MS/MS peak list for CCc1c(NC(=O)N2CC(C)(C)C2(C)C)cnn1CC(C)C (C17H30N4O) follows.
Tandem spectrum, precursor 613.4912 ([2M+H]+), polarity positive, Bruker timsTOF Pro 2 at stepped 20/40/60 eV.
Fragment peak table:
>30%: 194.1299 [C10H16N3O+]	307.2505 [C17H31N4O+] | 5-30%: 223.1568 [C11H19N4O+] | <5%: 138.0669 [C6H8N3O+]
Ion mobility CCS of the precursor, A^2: 261.3
